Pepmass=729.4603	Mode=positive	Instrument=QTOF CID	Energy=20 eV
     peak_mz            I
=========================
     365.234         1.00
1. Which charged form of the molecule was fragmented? [2M+H]+
2. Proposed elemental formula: C22H28N4O
3. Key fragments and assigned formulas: 365.234 C22H29N4O+
